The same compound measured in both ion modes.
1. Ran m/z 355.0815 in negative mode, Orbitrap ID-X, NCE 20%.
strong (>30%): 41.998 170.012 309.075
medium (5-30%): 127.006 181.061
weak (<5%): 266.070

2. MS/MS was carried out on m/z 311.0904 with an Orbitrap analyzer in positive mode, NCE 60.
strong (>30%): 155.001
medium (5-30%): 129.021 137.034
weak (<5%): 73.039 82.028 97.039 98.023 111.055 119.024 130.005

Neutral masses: 310.0833 from 355.0815 as [M+HCOO]-, 310.0831 from 311.0904 as [M+H]+.
Formula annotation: C13H15ClN4O3. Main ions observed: from the [M+HCOO]- precursor, 309.075 C13H14ClN4O3-; 181.061 C8H9N2O3-; 170.012 C6H5ClN3O-; 127.006 C5H4ClN2-; 41.998 CNO-. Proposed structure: CC(C)N1C(=O)CC(NC(=O)Nc2cncc(Cl)c2)C1=O.
